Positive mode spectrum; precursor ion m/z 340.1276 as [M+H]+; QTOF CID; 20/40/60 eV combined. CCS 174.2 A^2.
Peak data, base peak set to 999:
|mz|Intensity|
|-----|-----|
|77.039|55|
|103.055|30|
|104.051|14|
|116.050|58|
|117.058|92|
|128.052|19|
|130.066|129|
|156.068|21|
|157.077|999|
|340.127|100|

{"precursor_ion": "C16H17F3N3O2+", "fragments": "77.039 C6H5+", "formula": "C16H16F3N3O2", "groups": "carboxylic acid; tertiary amine; benzene ring; pyrrolidine; pyrazole; trifluoromethyl", "smiles": "c1cn(-c2ccccc2)nc1CN1CC(C(=O)O)C(C(F)(F)F)C1"}
